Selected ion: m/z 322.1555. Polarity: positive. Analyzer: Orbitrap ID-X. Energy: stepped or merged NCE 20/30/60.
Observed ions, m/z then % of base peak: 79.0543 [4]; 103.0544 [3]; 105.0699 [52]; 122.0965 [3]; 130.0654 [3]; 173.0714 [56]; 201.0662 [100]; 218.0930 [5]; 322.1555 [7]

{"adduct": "[M+H]+", "formula": "C19H19N3O2", "smiles": "CC(NC(=O)CCc1nc2ccccc2c(=O)[nH]1)c1ccccc1"}
